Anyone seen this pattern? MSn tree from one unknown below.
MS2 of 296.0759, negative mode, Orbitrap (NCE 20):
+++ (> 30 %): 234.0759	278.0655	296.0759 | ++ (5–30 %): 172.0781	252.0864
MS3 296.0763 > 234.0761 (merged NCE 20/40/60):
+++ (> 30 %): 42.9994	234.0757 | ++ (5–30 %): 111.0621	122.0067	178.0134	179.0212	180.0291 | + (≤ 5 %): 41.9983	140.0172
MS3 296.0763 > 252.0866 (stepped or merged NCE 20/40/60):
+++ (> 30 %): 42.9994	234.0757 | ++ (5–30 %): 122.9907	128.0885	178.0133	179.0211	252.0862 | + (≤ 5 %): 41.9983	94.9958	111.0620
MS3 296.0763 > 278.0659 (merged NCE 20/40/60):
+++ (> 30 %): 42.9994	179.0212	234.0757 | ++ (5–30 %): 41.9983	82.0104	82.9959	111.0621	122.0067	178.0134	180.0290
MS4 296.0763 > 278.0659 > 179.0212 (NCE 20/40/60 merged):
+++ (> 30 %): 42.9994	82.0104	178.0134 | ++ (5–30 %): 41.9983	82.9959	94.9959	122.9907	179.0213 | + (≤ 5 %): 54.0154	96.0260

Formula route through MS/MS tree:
C12H15BNO5S- -(CH2O3)-> C11H13BNO2S-
C12H15BNO5S- -(CO2)-> C11H15BNO3S-
C12H15BNO5S- -(H2O)-> C12H13BNO4S- -(C5H7O2)-> C7H6BNO2S-
Identify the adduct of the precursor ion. [M-H]-
Suggest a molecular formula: C12H16BNO5S
Best-matching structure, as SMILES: s1cccc1CC(=O)NC1CCC(CC(=O)O)OB1O
Substance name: Vaborbactam
